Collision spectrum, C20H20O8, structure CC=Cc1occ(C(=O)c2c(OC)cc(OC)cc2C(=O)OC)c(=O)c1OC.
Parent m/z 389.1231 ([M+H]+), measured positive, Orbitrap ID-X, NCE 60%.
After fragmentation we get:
69.033,100 | 77.038,29 "C6H5+" | 105.033,18 "C7H5O+" | 109.065,31 "C7H9O+" | 137.060,27 "C8H9O2+" | 165.055,25 "C9H9O3+" | 233.045,19 | 299.056,25 "C16H11O6+"
